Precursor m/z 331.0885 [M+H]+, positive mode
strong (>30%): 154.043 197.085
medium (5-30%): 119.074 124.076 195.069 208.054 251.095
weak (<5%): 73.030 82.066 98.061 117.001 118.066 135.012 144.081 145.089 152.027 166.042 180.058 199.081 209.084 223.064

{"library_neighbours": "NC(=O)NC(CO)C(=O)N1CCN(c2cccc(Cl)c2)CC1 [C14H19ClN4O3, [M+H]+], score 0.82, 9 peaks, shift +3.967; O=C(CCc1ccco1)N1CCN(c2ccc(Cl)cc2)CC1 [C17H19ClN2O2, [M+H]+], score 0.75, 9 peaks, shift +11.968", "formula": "C14H19ClN2O3S", "fragments": "208.054 C11H11ClNO+, 197.085 C10H14ClN2+, 195.069 C10H12ClN2+, 154.043 C8H9ClN+, 119.074 C8H9N+", "groups": "amide, sulfone, aniline nitrogen, benzene ring, piperazine, aryl chloride", "smiles": "CS(=O)(=O)CCC(=O)N1CCN(c2cccc(Cl)c2)CC1", "instrument": "Bruker timsTOF Pro 2", "collision_energy": "40 eV", "ccs": "169.8"}
